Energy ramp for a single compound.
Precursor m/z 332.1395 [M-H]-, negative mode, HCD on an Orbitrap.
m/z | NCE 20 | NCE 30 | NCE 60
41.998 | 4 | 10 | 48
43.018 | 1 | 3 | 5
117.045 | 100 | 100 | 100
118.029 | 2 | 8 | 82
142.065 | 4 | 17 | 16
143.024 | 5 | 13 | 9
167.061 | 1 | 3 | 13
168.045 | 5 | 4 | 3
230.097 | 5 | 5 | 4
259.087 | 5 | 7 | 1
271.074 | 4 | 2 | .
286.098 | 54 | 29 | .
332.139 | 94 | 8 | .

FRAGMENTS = 286.098 C18H12N3O-; 167.061 C11H7N2-; 143.024 C8H3N2O-; 142.065 C10H8N-; 118.029 C7H4NO-; 117.045 C7H5N2-; 41.998 CNO-
FORMULA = C20H19N3O2
SMILES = c1cccc(OCC)c1C=NNC(=O)c1cc2ccccc2nc1C
NAME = N'-(2-ethoxybenzylidene)-2-methyl-3-quinolinecarbohydrazide
